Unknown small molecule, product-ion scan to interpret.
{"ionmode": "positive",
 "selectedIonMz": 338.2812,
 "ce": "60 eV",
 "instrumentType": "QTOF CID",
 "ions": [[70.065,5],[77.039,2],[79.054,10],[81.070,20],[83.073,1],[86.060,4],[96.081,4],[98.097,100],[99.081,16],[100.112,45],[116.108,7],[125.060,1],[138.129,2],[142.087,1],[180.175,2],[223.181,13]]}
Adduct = [M+H]+
Neutral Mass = 337.2729
Precursor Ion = C19H36N3O2+
Fragments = 100.112 C6H14N+; 98.097 C6H12N+; 81.070 C6H9+
Formula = C19H35N3O2
Rdbe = 4
Groups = alcohol, tertiary amine, urea, piperidine
Smiles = CC1CCN(C2CCC(NC(=O)N3CCCC(O)C3C)CC2)CC1
